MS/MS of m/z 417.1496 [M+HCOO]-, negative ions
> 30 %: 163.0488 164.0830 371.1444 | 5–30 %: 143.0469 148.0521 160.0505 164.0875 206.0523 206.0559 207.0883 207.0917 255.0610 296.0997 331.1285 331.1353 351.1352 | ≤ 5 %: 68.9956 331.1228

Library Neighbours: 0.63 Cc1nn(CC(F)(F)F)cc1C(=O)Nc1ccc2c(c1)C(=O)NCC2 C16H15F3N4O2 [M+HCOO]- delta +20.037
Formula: C15H19F3N6O2
Precursor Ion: C16H20F3N6O4-
Fragments: 371.1444 C15H18F3N6O2-, 351.1352 C15H17F2N6O2-, 207.0883 C9H11N4O2-, 164.0830 C8H10N3O-, 163.0488 C6H6F3N2-
Neutral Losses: CH2O2 (formic acid from the adduct) to 371.1444
Smiles: COCc1nc2n(n1)CC(NC(=O)c1cn(CC(F)(F)F)nc1C)CC2
Instrument: Bruker timsTOF Pro 2
Collision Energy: 40 eV
Ccs: 201.2
